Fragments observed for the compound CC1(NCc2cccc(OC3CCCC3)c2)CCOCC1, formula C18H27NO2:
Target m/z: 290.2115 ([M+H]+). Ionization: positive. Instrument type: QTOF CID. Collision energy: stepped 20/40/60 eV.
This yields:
{290.2121, 18},{192.1391, 14},{175.1129, 100},{107.0500, 53},{99.0813, 4},{81.0709, 3},{79.0552, 4},{77.0396, 10}
